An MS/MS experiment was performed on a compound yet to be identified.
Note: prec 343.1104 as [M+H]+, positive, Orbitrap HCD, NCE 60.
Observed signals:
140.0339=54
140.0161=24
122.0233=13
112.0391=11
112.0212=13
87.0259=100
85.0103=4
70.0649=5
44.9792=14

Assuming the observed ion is [M+H]+, M is 343.1104 - 1.0073 = 342.1031 Da.
Note: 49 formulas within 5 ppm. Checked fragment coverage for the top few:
C16H20F2N2S2 -1.4 ppm, 79%
C13H18F4N2O2S +1.8 ppm, 100%
C18H18N2O3S -2.0 ppm, 100%
C9H20FN6O3PS -2.3 ppm, 100%
Parsimony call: C18H18N2O3S (-2.0 ppm, RDBE 11) beats C13H18F4N2O2S, which covers the fragments equally but needs more heteroatom kinds.
Proposed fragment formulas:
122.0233 C6H4NO2+, loss of C12H15NOS
87.0259 C4H7S+, loss of C14H12N2O3
85.0103 C4H5S+, loss of C14H14N2O3
44.9792 CHS+, loss of C17H18N2O3
The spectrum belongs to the C18H18N2O3S compound CC(=O)c1cccc(NC(=O)c2cccnc2OC2CCSC2)c1.
Isomers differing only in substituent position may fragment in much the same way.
